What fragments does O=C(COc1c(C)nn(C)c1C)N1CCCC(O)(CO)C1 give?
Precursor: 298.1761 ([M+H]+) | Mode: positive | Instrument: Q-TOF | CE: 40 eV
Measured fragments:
82.0659 31
84.0816 32
96.0813 100
98.0609 30
100.0763 41
109.0766 36
112.0762 35
113.0842 30
114.0918 45
123.0924 16
125.0715 64
126.0922 27
127.0871 26
128.0711 23
139.0870 44
142.0869 12
144.1022 20
149.0718 18
156.1025 23
